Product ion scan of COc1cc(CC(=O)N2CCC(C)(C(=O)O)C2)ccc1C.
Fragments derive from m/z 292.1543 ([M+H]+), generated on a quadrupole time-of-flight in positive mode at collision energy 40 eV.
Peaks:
135.0812 | 100 C9H11O+
84.0810 | 46 C5H10N+
112.0765 | 20 C6H10NO+
130.0868 | 11 C6H12NO2+
105.0708 | 9 C8H9+
120.0577 | 8 C8H8O+
103.0547 | 4 C8H7+
77.0388 | 3 C6H5+
79.0540 | 3 C6H7+
91.0548 | 3 C7H7+
82.0652 | 2 C5H8N+
CCS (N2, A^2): 171.1
